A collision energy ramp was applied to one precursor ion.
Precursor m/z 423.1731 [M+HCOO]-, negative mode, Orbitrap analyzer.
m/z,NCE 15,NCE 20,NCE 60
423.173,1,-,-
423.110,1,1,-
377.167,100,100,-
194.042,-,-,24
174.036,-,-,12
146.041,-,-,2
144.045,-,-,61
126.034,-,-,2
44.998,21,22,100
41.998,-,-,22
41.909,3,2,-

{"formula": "C20H24F2N2O3", "class": "Organoheterocyclic compounds > Quinolines and derivatives > Quinoline carboxamides", "smiles": "CC(C)(O)C1CCC(NC(=O)c2cnc3cc(OC(F)F)ccc3c2)CC1", "name": "HPGDS inhibitor 2"}
